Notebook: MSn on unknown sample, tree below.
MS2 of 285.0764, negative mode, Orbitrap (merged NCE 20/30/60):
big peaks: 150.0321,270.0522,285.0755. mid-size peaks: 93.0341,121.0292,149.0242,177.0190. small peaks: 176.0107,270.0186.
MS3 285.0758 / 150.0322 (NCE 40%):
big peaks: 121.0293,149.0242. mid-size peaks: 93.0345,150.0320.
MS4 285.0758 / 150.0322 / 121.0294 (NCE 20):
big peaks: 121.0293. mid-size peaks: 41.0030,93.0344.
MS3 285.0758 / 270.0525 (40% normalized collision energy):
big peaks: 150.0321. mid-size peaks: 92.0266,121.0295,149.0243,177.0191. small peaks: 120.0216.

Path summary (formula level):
C16H13O5-, minus C8H7O2 gives C8H6O3-, minus CHO gives C7H5O2-
C16H13O5-, minus CH3 gives C15H10O5-
What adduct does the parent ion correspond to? [M-H]-. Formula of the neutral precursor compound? C16H14O5. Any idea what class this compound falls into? Linear 1,3-diarylpropanoids / Chalcones and dihydrochalcones. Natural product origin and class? Shikimates and Phenylpropanoids > Flavonoids > Chalcones. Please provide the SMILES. COc1c(C=CC(=O)c2ccc(O)cc2)ccc(O)c1O. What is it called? Licochalcone B. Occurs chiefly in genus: Glycyrrhiza.
